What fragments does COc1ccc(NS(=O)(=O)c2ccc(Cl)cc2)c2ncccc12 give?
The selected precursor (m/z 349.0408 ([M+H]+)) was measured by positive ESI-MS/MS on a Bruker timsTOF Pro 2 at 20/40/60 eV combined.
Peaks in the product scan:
174.0795; 100% = C10H10N2O+
145.0766; 52% = C9H9N2+
144.0689; 23% = C9H8N2+
349.0412; 12% = C16H14ClN2O3S+
117.0576; 7% = C8H7N+
173.0714; 5% = C10H9N2O+
131.0608; 3% = C8H7N2+
128.0498; 2% = C9H6N+
CCS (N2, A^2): 173.0
